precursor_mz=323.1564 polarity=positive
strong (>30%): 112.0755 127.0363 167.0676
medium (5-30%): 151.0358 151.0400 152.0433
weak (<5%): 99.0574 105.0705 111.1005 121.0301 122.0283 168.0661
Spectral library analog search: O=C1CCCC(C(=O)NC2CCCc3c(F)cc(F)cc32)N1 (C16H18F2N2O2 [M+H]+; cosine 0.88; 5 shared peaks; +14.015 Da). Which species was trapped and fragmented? [M+H]+. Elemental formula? C17H20F2N2O2. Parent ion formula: C17H21F2N2O2+. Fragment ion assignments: 167.0676 C10H9F2+; 127.0363 C7H5F2+; 112.0755 C6H10NO+. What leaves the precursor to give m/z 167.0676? C7H12N2O2. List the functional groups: amide; lactam; benzene ring; aryl fluoride. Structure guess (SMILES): CN1C(=O)CCCC1C(=O)NC1CCCc2c(F)cc(F)cc21. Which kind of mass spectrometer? Bruker timsTOF Pro 2. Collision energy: 40 eV. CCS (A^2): 178.7.
